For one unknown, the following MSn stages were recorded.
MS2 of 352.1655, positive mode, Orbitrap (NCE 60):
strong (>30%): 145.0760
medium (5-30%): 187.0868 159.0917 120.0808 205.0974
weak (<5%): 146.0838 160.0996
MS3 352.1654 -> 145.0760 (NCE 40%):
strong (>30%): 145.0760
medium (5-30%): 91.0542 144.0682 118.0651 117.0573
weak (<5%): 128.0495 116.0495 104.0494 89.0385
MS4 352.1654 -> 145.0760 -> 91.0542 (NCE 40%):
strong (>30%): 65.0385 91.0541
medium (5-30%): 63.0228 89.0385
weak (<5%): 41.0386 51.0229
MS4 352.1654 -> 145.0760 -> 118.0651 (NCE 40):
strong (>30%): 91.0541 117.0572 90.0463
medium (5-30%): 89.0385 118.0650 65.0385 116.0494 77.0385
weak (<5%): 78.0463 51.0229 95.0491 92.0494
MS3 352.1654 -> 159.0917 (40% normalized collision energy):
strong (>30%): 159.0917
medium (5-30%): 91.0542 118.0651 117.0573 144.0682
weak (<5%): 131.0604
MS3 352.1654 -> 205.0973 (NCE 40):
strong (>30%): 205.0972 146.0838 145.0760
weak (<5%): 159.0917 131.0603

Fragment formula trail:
C20H22N3O3+ -(C11H13NO3)-> C9H9N2+ -(C2H2N2)-> C7H7+
C20H22N3O3+ -(C11H13NO3)-> C9H9N2+ -(CHN)-> C8H8N+
C20H22N3O3+ -(C10H11NO3)-> C10H11N2+
adduct	[M+H]+
formula	C20H21N3O3
smiles	Cn1cnc2cc(CCC(=O)NC(Cc3ccccc3)C(=O)O)ccc21
